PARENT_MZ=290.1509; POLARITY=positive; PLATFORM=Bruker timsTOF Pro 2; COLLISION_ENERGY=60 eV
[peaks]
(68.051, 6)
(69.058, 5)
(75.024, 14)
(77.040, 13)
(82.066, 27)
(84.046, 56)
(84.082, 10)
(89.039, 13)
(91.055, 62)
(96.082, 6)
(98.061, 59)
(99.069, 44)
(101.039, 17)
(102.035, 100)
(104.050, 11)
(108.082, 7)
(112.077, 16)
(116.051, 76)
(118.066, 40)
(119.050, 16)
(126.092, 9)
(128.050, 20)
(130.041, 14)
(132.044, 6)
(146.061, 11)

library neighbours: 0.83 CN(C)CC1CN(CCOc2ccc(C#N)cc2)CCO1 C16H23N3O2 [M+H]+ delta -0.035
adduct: [M+H]+
formula: C15H19N3O3
precursor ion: C15H20N3O3+
fragments: 116.051 C8H6N+, 102.035 C7H4N+, 98.061 C5H8NO+, 91.055 C7H7+, 84.046 C4H6NO+
name: (2R,3S)-4-[2-(3-cyanophenoxy)ethyl]-2-methylmorpholine-3-carboxamide
smiles: CC1OCCN(CCOc2cccc(C#N)c2)C1C(N)=O
